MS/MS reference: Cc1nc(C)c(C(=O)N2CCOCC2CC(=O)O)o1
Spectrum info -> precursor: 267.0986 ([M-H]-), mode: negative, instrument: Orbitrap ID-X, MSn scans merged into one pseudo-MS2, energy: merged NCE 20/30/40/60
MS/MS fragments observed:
(54.0348 215) C3H4N-
(55.0188 547) C3H3O-
(57.0342 786) C3H5O-
(68.0505 42) C4H6N-
(96.0454 999) C5H6NO-
(140.0352 54) C6H6NO3-
(223.1083 636) C11H15N2O3-
(267.0980 238) C12H15N2O5-
